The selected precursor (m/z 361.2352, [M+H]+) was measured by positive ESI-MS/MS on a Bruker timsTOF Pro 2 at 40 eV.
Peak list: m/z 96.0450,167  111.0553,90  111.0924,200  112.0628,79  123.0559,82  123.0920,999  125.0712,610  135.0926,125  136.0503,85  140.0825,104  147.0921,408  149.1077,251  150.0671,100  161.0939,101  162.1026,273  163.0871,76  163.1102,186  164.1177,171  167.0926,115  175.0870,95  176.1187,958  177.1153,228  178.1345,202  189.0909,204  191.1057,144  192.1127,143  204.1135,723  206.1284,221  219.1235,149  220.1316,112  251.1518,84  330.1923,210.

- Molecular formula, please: C18H28N6O2
- Candidate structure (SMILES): Cc1nn(C)c(C)c1C1C(NCc2noc(C(C)(C)C)n2)CC(=O)N1C
